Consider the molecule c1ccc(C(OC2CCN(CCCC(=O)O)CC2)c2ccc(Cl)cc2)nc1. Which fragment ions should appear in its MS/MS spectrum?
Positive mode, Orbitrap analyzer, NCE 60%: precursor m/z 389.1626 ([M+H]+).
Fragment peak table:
MAJOR [over 30%]: 167.0729 [C12H9N+] | MODERATE [5 to 30%]: 87.0440 [C4H7O2+] 124.1121 [C8H14N+] 202.0418 [C12H9ClN+] | MINOR [up to 5%]: 43.0179 [C2H3O+] 84.0807 [C5H10N+] 170.1176 [C9H16NO2+]
